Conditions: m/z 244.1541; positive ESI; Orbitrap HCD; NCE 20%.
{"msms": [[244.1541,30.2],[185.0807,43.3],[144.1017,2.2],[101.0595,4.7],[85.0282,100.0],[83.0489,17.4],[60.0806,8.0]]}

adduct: [M]+
precursor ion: C12H22NO4+
fragments: 185.0807 C9H13O4+, 85.0282 C4H5O2+, 83.0489 C5H7O+
neutral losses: C3H9N (trimethylamine) to 185.0807
formula: C12H22NO4+
name: Tigloyl-L-carnitine (chloride)
smiles: [N+](C)(C)(C)CC(CC(=O)O)OC(=O)C(C)=CC
